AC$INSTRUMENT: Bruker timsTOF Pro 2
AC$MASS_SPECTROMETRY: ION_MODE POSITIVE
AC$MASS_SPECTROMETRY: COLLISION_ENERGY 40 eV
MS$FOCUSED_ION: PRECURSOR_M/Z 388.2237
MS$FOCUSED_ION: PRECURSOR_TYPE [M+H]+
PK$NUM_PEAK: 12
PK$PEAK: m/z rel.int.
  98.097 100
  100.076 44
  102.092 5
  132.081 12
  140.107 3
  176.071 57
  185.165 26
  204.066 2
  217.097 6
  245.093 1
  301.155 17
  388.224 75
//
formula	C21H29N3O4
groups	amide, tertiary amine, carbamate, benzene ring, piperidine, morpholine
smiles	O=C(Cc1ccc(N2CCOC2=O)cc1)N1CCCC(CN2CCOCC2)C1
